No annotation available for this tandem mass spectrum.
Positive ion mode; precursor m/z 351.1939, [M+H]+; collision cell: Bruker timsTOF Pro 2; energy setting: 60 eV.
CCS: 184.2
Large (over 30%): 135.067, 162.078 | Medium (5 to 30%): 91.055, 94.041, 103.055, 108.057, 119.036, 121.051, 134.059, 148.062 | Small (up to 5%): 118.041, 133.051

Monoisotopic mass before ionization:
350.1855
Annotated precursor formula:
C19H23N6O+
Which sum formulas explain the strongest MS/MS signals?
162.078 C7H8N5+; 148.062 C6H6N5+; 121.051 C5H5N4+; 119.036 C5H3N4+; 103.055 C8H7+
Elemental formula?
C19H22N6O
Rings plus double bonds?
12
Q: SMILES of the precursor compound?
CN(CC1(c2ccccc2)CC1)C(=O)CN(C)c1ncnc2nc[nH]c12
